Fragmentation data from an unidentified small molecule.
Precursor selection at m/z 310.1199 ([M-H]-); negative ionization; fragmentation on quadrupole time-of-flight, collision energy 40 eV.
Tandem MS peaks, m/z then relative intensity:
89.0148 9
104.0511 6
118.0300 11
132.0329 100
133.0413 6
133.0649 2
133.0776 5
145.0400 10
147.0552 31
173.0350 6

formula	C17H17N3O3
smiles	COc1cccc(CNC(=O)Cn2ccc(C)c(C#N)c2=O)c1
